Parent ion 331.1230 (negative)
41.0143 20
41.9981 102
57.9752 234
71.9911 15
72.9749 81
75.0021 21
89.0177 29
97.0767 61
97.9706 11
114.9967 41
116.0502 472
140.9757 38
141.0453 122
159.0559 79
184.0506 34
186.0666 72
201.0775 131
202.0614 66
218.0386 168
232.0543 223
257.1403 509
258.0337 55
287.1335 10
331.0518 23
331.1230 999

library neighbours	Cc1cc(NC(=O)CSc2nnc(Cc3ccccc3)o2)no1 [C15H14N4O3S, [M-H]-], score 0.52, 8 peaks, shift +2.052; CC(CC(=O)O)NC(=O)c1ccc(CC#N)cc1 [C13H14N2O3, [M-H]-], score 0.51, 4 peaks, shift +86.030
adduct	[M-H]-
candidate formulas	C15H22ClFN2O3 (-0.1 ppm), C16H20N4O2S (-1.3 ppm), C13H18F2N4O4 (+2.0 ppm), C8H22ClFN8OS (-2.1 ppm), C10H26Cl2N6S (-4.2 ppm); 30 CHNOPSFCl formulas within 5 ppm
formula	C16H20N4O2S
fragments	232.0543 C11H10N3OS-, 218.0386 C10H8N3OS-, 57.9752 CNS-
diagnostic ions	41.9981 = cyanate
smiles	CC(C)(C)NC(=O)CSc1nc(=O)c(-c2ccccc2)c(N)[nH]1
instrument	Orbitrap ID-X
collision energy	NCE 20/30/45/60 merged
